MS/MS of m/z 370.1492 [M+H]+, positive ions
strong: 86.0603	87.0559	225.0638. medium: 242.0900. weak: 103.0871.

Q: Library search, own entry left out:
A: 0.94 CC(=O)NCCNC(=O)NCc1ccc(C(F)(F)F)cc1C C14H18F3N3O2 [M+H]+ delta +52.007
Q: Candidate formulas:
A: C16H18F3N5O2 (+1.8 ppm), C15H29Cl2N3OS (+2.9 ppm), C12H24ClF4N3O3 (-6.3 ppm), C22H16FN5 (+8.0 ppm); 79 CHNOPSFCl formulas within 10 ppm
Q: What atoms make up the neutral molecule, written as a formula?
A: C16H18F3N5O2
Q: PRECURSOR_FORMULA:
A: C16H19F3N5O2+
Q: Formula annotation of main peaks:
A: 225.0638 C11H8F3N2+, 87.0559 C3H7N2O+, 86.0603 C4H8NO+
Q: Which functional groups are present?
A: amide, urea, benzene ring, pyrazole, trifluoromethyl
Q: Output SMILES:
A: CC(=O)NCCNC(=O)NCc1ccc(-n2ccc(C(F)(F)F)n2)cc1
Q: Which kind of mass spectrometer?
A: Bruker timsTOF Pro 2
Q: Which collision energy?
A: 40 eV
Q: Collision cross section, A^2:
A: 173.4
